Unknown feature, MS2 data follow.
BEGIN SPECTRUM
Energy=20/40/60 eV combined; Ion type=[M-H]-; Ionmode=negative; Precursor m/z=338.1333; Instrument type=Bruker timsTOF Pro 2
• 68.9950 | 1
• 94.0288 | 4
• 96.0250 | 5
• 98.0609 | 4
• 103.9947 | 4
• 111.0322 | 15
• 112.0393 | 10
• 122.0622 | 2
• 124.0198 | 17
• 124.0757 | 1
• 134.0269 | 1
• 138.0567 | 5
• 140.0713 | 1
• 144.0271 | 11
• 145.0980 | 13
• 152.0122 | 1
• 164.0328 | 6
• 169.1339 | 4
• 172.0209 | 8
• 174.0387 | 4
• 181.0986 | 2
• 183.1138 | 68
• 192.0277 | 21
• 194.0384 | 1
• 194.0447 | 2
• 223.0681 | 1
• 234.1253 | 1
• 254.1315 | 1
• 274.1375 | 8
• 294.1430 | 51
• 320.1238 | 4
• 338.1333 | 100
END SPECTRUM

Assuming [M-H]-, subtracting the adduct gives 338.1333 + 1.0073 = 339.1406 Da for the neutral.
Tolerance 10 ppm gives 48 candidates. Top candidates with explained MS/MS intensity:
C13H20F3N3O4 0.0 ppm, 98%
C11H17N9O4 +0.7 ppm, 95%
C11H25N5O3S2 +2.0 ppm, 95%
C16H22FN3O2S -3.2 ppm, 91%
C16H19F2N3O3 +3.3 ppm, 93%
m/z 103.9947 fits C13H20F3N3O4 (as C3F2NO-) and rules out C11H17N9O4.
Chosen: C13H20F3N3O4. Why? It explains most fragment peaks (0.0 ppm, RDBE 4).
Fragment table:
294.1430 C12H19F3N3O2-, loss of carbon dioxide (CO2)
274.1375 C12H18F2N3O2-, loss of CHFO2
192.0277 C7H5F3NO2-, loss of C6H14N2O2
183.1138 C9H15N2O2-, loss of C4H4F3NO2
164.0328 C6H5F3NO-, loss of C7H14N2O3
145.0980 C6H13N2O2-, loss of C7H6F3NO2
144.0271 C6H4F2NO-, loss of C7H15FN2O3
112.0393 C5H6NO2-, loss of C8H13F3N2O2
111.0322 C5H5NO2-, loss of C8H14F3N2O2
Substructure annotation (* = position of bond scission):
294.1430 *CN(CCN(C)C)C(=O)C1CC(=O)N(CC(F)(F)F)C1
192.0277 *C(=O)C1CC(=O)N(CC(F)(F)F)C1
164.0328 *C1CC(=O)N(CC(F)(F)F)C1
145.0980 *N(CCN(C)C)CC(=O)O
Solution: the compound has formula C13H20F3N3O4 and SMILES CN(C)CCN(CC(=O)O)C(=O)C1CC(=O)N(CC(F)(F)F)C1.
